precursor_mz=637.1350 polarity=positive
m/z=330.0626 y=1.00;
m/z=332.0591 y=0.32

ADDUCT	[2M+Na]+
FORMULA	C14H14ClN3O3
PRECURSOR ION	C28H28Cl2N6NaO6+
INSTRUMENT	Bruker timsTOF Pro 2
COLLISION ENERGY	40 eV
CCS	253.6
